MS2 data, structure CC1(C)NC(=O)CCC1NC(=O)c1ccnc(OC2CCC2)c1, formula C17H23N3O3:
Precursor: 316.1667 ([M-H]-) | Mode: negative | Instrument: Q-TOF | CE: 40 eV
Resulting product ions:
m/e Abund assignment
93.0227 0.56 C5H3NO-
124.0767 0.16 C7H10NO-
148.0773 1.00 C9H10NO-
316.1708 0.06 C17H22N3O3-
